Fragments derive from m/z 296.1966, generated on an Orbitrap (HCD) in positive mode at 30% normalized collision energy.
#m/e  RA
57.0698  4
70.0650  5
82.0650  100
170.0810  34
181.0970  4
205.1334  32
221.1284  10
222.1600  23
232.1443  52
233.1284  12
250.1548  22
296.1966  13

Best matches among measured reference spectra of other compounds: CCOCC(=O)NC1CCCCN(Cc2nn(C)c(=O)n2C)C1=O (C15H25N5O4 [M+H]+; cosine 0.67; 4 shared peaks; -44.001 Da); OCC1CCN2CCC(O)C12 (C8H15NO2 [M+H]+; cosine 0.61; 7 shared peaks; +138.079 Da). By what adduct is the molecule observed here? [M+H]+. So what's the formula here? C15H25N3O3. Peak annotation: 232.1443 C13H18N3O+; 205.1334 C12H17N2O+; 82.0650 C5H8N+. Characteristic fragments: 70.0650 = pyrrolinium (proline/pyrrolidine immonium), 57.0698 = butyl cation. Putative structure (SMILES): CCOC1CN(C(=O)c2coc(C(C)(C)C)n2)CC1CN. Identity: rac-1-[(3R,4S)-1-(2-tert-butyl-1,3-oxazole-4-carbonyl)-4-ethoxypyrrolidin-3-yl]methanamine.
